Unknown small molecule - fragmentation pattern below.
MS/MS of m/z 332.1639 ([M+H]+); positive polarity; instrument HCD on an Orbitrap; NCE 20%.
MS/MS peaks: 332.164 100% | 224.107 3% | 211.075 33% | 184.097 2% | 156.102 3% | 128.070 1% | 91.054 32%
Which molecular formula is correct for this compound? C22H21NO2. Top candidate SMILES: c1cccc(CN(C)C(=O)c2ccc(OCc3ccccc3)cc2)c1.
